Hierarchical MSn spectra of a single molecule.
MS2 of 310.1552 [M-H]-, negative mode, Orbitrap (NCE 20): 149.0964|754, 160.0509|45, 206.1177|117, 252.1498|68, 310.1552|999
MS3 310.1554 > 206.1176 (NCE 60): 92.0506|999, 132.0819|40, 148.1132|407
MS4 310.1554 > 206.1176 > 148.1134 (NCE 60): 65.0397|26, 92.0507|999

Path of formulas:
C18H20N3O2- -(C6H4N2)-> C12H16NO2- -(C2H2O2)-> C10H14N-
Formula	C18H21N3O2
Smiles	CC(C)(C)c1ccccc1OCC(=O)NN=Cc1ccncc1
